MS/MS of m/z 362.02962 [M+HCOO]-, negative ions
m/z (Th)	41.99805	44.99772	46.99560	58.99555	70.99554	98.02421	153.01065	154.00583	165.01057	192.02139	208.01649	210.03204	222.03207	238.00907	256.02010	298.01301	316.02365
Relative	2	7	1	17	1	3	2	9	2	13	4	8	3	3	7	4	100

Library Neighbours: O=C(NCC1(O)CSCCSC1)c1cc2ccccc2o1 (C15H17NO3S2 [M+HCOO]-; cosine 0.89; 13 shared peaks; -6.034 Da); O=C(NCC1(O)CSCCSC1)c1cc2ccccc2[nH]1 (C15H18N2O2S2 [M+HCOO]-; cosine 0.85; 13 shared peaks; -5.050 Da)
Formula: C13H16ClNO2S2
Smiles: O=C(NCC1(O)CSCCSC1)c1cccc(Cl)c1
Instrument: Orbitrap ID-X
Collision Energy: stepped or merged NCE 15/20/60
